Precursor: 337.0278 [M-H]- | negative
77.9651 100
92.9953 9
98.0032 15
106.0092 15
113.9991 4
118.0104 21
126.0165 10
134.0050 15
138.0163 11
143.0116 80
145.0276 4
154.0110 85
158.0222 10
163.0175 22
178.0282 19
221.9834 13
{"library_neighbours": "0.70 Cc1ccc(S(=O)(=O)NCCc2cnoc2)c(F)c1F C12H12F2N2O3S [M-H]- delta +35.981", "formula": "C12H10F4N2O3S", "fragments": "163.0175 C7H3F4-; 145.0276 C7H4F3-; 143.0116 C7H2F3-; 77.9651 NO2S-", "smiles": "c1c(C(F)(F)F)ccc(F)c1S(=O)(=O)NCCc1cnoc1", "instrument": "Bruker timsTOF Pro 2", "collision_energy": "60 eV", "ccs": "165.1"}
